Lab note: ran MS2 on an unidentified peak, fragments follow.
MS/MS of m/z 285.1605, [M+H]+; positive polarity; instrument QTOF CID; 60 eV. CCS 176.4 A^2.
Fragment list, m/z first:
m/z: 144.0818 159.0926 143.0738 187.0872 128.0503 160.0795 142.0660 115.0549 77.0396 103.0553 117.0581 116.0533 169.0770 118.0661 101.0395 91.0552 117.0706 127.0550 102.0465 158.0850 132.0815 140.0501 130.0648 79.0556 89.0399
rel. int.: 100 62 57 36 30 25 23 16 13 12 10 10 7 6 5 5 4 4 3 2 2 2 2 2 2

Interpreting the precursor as [M+H]+ gives M = 285.1605 - 1.0073, i.e. 284.1532 Da.
22 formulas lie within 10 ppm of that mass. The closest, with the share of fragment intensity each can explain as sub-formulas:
C10H20N8S +0.2 ppm, 63%
C8H22FN6O2P +2.2 ppm, 68%
C17H20N2O2 +2.6 ppm, 85%
C7H18F2N8O2 +4.0 ppm, 62%
C10H17FN8O +8.1 ppm, 73%
Of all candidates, C17H20N2O2 explains the product ions best (+2.6 ppm, RDBE 9).
Main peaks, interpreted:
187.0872 C11H11N2O+, loss of C6H10O
159.0926 C10H11N2+, loss of C7H10O2
144.0818 C10H10N+, loss of C7H11NO2
143.0738 C10H9N+, loss of C7H12NO2
128.0503 C9H6N+, loss of C8H15NO2
Fragmentation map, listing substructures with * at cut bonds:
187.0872 *NC(=O)c1cc(C)nc2ccccc12
144.0818 *c1cc(C)nc2ccccc12
143.0738 *c1cc(C)nc2ccccc12
128.0503 *c1cc(*)c2ccccc2n1
The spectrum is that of 2-methyl-N-[(1r,4r)-4-hydroxycyclohexyl]quinoline-4-carboxamide, C17H20N2O2, SMILES Cc1cc(C(=O)NC2CCC(O)CC2)c2ccccc2n1.
